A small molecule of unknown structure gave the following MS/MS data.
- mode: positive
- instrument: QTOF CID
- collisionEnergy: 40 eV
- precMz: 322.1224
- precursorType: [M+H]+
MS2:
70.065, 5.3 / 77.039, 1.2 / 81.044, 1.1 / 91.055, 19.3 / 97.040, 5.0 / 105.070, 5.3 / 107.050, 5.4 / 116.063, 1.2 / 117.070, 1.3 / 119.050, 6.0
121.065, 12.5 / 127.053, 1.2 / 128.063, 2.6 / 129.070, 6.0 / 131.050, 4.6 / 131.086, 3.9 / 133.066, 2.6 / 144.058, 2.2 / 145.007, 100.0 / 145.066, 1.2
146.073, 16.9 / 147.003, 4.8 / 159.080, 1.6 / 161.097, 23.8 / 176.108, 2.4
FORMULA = C15H19N3O3S
SMILES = c1cccc(C2CCN(S(=O)(=O)c3cn[nH]c3C)C2)c1OC
